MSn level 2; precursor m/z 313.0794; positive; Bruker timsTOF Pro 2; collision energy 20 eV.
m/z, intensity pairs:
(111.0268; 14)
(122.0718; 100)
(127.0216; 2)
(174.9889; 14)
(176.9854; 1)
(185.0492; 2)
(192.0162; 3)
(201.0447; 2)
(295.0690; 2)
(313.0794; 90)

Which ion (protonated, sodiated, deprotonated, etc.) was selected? [M+H]+. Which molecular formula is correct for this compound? C12H16N4O2S2. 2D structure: Cc1cc(S(=O)(=O)NC2CCCn3ncnc32)sc1C.
